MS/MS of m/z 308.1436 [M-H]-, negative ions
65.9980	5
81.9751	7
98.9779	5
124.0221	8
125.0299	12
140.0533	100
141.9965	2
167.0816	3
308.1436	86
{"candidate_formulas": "C14H25ClFNO3 (+0.6 ppm), C15H23N3O2S (-0.7 ppm), C10H24ClN7S (+2.1 ppm), C16H24NO3P (+4.8 ppm); 13 CHNOPSFCl formulas within 5 ppm", "formula": "C15H23N3O2S", "precursor_ion": "C15H22N3O2S-", "fragments": "140.0533 C7H10NS-, 125.0299 C6H7NS-, 124.0221 C6H6NS-, 81.9751 C3NS-, 65.9980 C3NO-", "smiles": "CC(NC(=O)C1CCCC(=O)N1)c1nc(C(C)(C)C)cs1", "name": "(2R)-N-[1-(4-tert-butyl-1,3-thiazol-2-yl)ethyl]-6-oxopiperidine-2-carboxamide", "instrument": "Orbitrap ID-X", "collision_energy": "NCE 20/45/60 merged"}
